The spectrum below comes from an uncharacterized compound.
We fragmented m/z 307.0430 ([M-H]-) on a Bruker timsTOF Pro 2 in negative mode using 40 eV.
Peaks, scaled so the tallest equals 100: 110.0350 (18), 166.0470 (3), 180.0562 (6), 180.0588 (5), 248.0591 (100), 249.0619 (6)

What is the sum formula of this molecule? C13H13ClN4OS
Notes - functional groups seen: amide, tertiary amine, benzene ring, aryl chloride
Library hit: 2-(7-chloro-1,2,3,4-tetrahydroisoquinolin-2-yl)-N-(1,3,4-thiadiazol-2-yl)acetamide
Candidate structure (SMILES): n1csc(NC(=O)CN2CCc3ccc(Cl)cc3C2)n1
